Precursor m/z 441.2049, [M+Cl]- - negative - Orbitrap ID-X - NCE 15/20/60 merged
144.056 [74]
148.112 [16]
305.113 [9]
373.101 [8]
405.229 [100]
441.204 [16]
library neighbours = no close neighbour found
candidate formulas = C24H38OS2 (-2.2 ppm), C17H35N4O5P (+2.4 ppm), C20H35FO7 (-2.9 ppm), C24H30N4O2 (-3.4 ppm), C16H32ClFN8O (-4.1 ppm); 27 CHNOPSFCl formulas within 5 ppm
formula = C24H30N4O2
fragments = 405.229 C24H29N4O2-; 148.112 C10H14N-; 144.056 C8H6N3-
groups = ester, aniline nitrogen, benzene ring, pyrimidine
smiles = CCCCN(CCCNc1nc(C(=O)OCC)nc2ccccc12)c1ccccc1
